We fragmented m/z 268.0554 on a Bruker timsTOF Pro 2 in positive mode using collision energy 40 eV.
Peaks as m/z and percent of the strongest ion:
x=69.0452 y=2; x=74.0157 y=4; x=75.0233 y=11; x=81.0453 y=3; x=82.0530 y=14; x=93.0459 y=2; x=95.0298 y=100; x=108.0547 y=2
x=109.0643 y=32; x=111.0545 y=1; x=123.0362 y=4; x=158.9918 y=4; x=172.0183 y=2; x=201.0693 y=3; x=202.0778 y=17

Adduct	[M+H]+
Neutral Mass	267.0478
Formula	C11H10FN3O2S
Groups	aniline nitrogen, sulfonamide, benzene ring, pyrimidine, aryl fluoride
Smiles	Cc1ccnc(NS(=O)(=O)c2ccc(F)cc2)n1
Name	4-fluoro-N-(4-methylpyrimidin-2-yl)benzene-1-sulfonamide
